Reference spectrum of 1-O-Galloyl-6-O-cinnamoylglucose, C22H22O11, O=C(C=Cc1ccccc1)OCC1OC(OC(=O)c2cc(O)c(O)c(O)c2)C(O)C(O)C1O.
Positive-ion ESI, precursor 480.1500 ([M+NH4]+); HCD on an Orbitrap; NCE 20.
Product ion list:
big peaks (> 30 %): m/z 131.0490 149.0596 293.1025
mid-size peaks (5–30 %): m/z 275.0917
small peaks (≤ 5 %): m/z 97.0282 127.0387 145.0495
